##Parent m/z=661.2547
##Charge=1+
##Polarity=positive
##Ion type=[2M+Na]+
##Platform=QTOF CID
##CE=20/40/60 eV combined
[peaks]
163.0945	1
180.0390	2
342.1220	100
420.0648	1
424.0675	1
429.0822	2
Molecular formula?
C16H18FN3O3
